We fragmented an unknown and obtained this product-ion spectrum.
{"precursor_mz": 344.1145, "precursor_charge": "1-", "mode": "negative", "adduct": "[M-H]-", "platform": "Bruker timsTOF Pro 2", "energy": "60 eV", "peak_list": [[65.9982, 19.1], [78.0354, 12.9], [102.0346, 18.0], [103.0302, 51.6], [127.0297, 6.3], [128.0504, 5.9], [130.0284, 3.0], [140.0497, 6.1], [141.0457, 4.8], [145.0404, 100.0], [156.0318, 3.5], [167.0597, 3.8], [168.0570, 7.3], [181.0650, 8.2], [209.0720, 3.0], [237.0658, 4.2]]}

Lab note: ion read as [M-H]-, so M = 344.1145 + 1.0073 = 345.1218 Da.
67 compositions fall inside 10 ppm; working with C19H15N5O2 (-2.3 ppm; RDBE 15).
Explained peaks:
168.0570 C10H6N3-, loss of C9H8N2O2
145.0404 C8H5N2O-, loss of C11H9N3O
141.0457 C9H5N2-, loss of C10H9N3O2
130.0284 C8H4NO-, loss of C11H10N4O
128.0504 C9H6N-, loss of C10H8N4O2
127.0297 C8H3N2-, loss of C11H11N3O2
78.0354 C5H4N-, loss of C14H10N4O2
65.9982 C3NO-, loss of C16H14N4O
Which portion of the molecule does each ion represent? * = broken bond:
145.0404 *c1cc(-c2cccnc2)on1
141.0457 *c1cc(-c2ccccc2)[nH]n1
78.0354 *c1cccnc1
65.9982 *c1cc(*)on1
What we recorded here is N-methyl-N-(5-phenyl-1H-pyrazol-3-yl)-5-(pyridin-3-yl)-1,2-oxazole-3-carboxamide, with formula C19H15N5O2 and SMILES CN(C(=O)c1cc(-c2cccnc2)on1)c1cc(-c2ccccc2)[nH]n1.
